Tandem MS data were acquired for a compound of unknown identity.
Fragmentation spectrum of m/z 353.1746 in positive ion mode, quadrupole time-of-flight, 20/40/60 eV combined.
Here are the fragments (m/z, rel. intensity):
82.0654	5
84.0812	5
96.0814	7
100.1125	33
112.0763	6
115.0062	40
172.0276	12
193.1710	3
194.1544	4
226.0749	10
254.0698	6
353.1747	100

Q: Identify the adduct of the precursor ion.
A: [M+H]+
Q: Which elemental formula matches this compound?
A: C17H25ClN4O2
Q: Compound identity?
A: 2-(4-chloro-1H-pyrazol-1-yl)-1-[4-(3-methylpiperidine-1-carbonyl)piperidin-1-yl]ethan-1-one
Q: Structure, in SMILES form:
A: CC1CCCN(C(=O)C2CCN(C(=O)Cn3cc(Cl)cn3)CC2)C1
